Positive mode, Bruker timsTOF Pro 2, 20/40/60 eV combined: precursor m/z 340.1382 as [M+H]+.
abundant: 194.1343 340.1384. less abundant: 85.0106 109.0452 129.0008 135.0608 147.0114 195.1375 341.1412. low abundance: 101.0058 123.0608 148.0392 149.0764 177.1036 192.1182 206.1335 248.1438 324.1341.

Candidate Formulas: C17H20ClF2N3 (-1.4 ppm), C17H22FNO3S (+1.4 ppm), C12H17F4N5O2 (-2.7 ppm), C12H20F3N5OS (-9.3 ppm); 51 CHNOPSFCl formulas within 10 ppm
Formula: C17H22FNO3S
Fragments: 194.1343 C12H17FN+, 147.0114 C5H7O3S+, 135.0608 C9H8F+, 129.0008 C5H5O2S+, 109.0452 C7H6F+
Smiles: O=C(C1CCS(=O)(=O)C1)N1CCC(Cc2cccc(F)c2)CC1
Name: 3-{4-[(3-fluorophenyl)methyl]piperidine-1-carbonyl}-1lambda6-thiolane-1,1-dione
